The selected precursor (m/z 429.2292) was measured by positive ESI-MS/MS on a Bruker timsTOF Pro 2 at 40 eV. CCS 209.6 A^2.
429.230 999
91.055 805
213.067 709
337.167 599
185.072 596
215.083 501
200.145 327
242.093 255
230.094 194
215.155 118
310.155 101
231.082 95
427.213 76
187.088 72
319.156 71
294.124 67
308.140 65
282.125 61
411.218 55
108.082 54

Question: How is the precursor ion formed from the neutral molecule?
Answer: [M+H]+
Question: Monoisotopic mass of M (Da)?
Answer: 428.2212
Question: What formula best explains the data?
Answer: C26H28N4O2
Question: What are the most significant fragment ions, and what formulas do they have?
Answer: 337.167 C19H21N4O2+, 242.093 C13H12N3O2+, 230.094 C12H12N3O2+, 215.083 C12H11N2O2+, 213.067 C12H9N2O2+, 200.145 C14H18N+, 185.072 C11H9N2O+, 91.055 C7H7+
Question: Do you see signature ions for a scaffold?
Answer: 91.055 = benzyl/tropylium
Question: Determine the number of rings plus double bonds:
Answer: 15
Question: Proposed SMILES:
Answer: Cc1cc(=O)c(C(=O)N2CCC3(CCN(Cc4ccccc4)C3)C2)nn1-c1ccccc1
